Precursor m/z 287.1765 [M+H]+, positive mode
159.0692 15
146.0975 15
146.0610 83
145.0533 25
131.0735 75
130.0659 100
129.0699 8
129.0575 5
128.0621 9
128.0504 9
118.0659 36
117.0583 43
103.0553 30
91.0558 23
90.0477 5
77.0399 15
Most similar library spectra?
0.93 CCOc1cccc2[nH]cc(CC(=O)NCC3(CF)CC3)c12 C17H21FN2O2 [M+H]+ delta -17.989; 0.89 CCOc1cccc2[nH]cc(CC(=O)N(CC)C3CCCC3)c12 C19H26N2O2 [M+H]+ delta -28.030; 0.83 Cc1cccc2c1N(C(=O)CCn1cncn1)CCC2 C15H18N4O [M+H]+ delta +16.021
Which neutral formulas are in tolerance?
C14H23FN2O3 (-0.2 ppm), C17H22N2O2 (+3.8 ppm), C11H24F2N2O4 (-4.2 ppm), C12H23ClN6 (+6.8 ppm); 18 CHNOPSFCl formulas within 10 ppm
What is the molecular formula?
C17H22N2O2
Which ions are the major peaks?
146.0610 C9H8NO+; 131.0735 C9H9N+; 130.0659 C9H8N+; 118.0659 C8H8N+; 117.0583 C8H7N+
How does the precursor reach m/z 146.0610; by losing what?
C8H15NO
Top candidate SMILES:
C1C(CC)CN1C(=O)Cc1c[nH]c2cccc(OCC)c12
Name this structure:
2-(4-ethoxy-1H-indol-3-yl)-1-(3-ethylazetidin-1-yl)ethan-1-one
Instrument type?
Bruker timsTOF Pro 2
Collision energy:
60 eV
CCS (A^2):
253.2
